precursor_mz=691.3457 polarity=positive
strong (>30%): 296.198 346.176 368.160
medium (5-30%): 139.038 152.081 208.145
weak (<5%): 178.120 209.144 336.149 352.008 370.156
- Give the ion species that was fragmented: [2M+H]+
- Determine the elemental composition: C18H23N3O4
- What's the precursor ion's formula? C36H47N6O8+
- Label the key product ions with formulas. 346.176 C18H24N3O4+; 208.145 C11H18N3O+; 152.081 C7H10N3O+; 139.038 C7H7O3+
- Proposed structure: Cc1oc(CNC(=O)c2cc(C3CC3)n(C(C)(C)C)n2)cc1C(=O)O
- Instrument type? Bruker timsTOF Pro 2
- Energy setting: 20/40/60 eV combined
- CCS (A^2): 246.9
